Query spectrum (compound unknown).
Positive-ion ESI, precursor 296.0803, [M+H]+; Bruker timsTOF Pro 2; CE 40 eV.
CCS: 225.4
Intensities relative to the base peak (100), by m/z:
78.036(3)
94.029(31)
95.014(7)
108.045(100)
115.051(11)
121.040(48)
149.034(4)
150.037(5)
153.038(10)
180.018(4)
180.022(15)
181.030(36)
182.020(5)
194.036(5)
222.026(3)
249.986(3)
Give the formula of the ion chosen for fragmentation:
C11H14N5O3S+
Peak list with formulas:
180.022 C7H6N3OS+; 115.051 C4H7N2O2+
Mass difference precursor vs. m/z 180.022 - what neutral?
C4H8N2O2
What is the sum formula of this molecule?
C11H13N5O3S
Any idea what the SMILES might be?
CNC(=O)NC(=O)CSc1nnc(-c2ccco2)n1C
Proposed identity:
1-(2-{[5-(furan-2-yl)-4-methyl-4H-1,2,4-triazol-3-yl]sulfanyl}acetyl)-3-methylurea
